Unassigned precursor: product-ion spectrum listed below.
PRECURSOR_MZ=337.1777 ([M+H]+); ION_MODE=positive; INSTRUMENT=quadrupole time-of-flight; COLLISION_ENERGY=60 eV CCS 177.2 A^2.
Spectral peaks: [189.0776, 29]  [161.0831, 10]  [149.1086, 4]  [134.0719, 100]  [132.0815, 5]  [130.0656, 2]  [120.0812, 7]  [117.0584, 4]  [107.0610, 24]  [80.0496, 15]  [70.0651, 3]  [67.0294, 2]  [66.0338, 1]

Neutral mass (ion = [M+H]+): 337.1777 - 1.0073 = 336.1704 Da.
formula_candidates=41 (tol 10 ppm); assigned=C18H20N6O; error=+1.7 ppm; rdbe=12
Interpretation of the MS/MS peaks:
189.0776 C9H9N4O+, loss of C9H12N2
161.0831 C8H9N4+, loss of C10H12N2O
132.0815 C9H10N+, loss of C9H11N5O
120.0812 C8H10N+, loss of C10H11N5O
117.0584 C8H7N+, loss of C10H14N5O
107.0610 C6H7N2+, loss of C12H14N4O
80.0496 C5H6N+, loss of C13H15N5O
Fragment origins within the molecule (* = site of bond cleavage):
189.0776 *C(=O)Cc1nc2nc(C)cc(C)n2n1
161.0831 *Cc1nc2nc(C)cc(C)n2n1
132.0815 *CCCC(*)c1ccccn1
120.0812 *CCC(*)c1ccccn1
Verdict: Cc1cc(C)n2nc(CC(=O)N3CCCC3c3ccccn3)nc2n1 (formula C18H20N6O).
